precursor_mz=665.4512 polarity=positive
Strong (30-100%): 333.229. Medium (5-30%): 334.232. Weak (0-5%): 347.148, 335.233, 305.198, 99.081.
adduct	[2M+H]+
formula	C18H28N4O2
fragments	333.229 C18H29N4O2+
smiles	COCC1(C(=O)N2CCn3c(C4CCCC4)nnc3C2C)CCC1
name	3-cyclopentyl-7-[1-(methoxymethyl)cyclobutanecarbonyl]-8-methyl-5H,6H,7H,8H-[1,2,4]triazolo[4,3-a]pyrazine
instrument	Bruker timsTOF Pro 2
collision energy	stepped 20/40/60 eV
ccs	265.9
